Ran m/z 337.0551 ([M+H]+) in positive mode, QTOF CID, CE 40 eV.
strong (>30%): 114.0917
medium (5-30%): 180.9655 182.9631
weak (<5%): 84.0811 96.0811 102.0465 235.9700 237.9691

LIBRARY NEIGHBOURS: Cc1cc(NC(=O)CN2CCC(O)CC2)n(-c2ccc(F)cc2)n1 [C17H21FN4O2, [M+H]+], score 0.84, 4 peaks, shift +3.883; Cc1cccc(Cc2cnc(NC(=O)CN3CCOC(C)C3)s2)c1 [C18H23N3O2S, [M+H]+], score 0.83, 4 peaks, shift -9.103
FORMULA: C15H17BrN2O2
FRAGMENTS: 114.0917 C6H12NO+; 84.0811 C5H10N+
GROUPS: alcohol, tertiary amine, benzene ring, piperidine, aryl bromide
SMILES: OC1CCCN(Cc2ncc(-c3ccccc3Br)o2)C1
